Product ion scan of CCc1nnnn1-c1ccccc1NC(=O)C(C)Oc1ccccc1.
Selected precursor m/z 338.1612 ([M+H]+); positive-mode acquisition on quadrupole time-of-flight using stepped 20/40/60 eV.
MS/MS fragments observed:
[77.039,70] C6H5+
[91.055,16] C7H7+
[93.071,27] C7H9+
[121.065,100] C8H9O+
[135.057,14]
[146.081,48]
[160.087,32]
[161.095,34]
[162.102,66]
[173.088,17]
[188.119,60]
